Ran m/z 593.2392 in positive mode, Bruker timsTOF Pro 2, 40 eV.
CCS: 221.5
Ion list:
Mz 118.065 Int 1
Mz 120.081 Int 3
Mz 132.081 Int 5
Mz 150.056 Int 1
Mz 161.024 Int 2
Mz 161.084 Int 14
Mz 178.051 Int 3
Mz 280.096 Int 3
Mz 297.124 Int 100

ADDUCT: [2M+H]+
FORMULA: C17H16N2O3
RDBE: 11
SMILES: NC(=O)c1ccc(OCC(=O)N2CCc3ccccc32)cc1
NAME: 4-[2-(2,3-dihydro-1H-indol-1-yl)-2-oxoethoxy]benzamide
